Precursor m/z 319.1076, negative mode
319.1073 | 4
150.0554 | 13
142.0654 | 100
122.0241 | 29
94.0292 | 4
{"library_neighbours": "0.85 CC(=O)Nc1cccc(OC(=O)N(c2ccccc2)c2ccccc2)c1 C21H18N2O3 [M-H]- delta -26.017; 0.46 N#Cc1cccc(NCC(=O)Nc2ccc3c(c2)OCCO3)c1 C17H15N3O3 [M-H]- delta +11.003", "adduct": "[M-H]-", "neutral_mass": "320.1161", "formula": "C19H16N2O3", "smiles": "O=C(Nc1ccc2c(c1)OCCO2)Nc1cccc2ccccc12", "instrument": "Orbitrap ID-X", "collision_energy": "merged NCE 15/20/60"}
